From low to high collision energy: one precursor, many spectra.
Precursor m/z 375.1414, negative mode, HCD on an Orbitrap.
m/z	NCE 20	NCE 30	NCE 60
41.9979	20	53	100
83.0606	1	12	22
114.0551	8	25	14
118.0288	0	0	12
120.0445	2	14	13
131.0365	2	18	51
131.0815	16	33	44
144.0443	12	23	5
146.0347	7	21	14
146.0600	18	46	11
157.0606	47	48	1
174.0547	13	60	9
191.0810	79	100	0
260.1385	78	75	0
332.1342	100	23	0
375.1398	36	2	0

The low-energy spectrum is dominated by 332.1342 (C15H18N5O4-), the high-energy spectrum by 41.9979 (CNO-).
Adduct	[M-H]-
Formula	C16H20N6O5
Smiles	C(N)(=O)NCCCC(NC(=O)C(C)n1nnc2ccccc2c1=O)C(=O)O
